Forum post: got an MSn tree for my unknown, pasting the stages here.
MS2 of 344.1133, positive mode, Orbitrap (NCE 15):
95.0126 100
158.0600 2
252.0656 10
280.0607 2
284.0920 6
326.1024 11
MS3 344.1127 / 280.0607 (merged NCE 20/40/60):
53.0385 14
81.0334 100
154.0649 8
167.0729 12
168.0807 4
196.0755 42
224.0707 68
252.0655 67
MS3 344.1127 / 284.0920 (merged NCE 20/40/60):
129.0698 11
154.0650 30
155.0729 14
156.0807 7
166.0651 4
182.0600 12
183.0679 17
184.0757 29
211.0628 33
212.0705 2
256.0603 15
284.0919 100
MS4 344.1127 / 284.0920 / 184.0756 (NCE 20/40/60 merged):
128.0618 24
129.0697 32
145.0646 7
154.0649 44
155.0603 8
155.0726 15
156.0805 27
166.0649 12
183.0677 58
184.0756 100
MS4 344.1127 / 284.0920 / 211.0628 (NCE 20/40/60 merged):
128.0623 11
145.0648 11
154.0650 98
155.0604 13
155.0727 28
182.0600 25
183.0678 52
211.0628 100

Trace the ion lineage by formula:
C18H18NO6+, minus C2H8O2 gives C16H10NO4+
C18H18NO6+, minus C2H4O2 gives C16H14NO4+, minus C4H4O3 gives C12H10NO+
C18H18NO6+, minus C2H4O2 gives C16H14NO4+, minus C3H5O2 gives C13H9NO2+
1. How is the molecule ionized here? [M+H]+
2. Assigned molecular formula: C18H17NO6
3. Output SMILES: CCOC(=O)CN1C(=O)C(O)(CC(=O)c2ccco2)c2ccccc21
4. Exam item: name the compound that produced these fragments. ethyl {3-[2-(furan-2-yl)-2-oxoethyl]-3-hydroxy-2-oxo-2,3-dihydro-1H-indol-1-yl}acetate
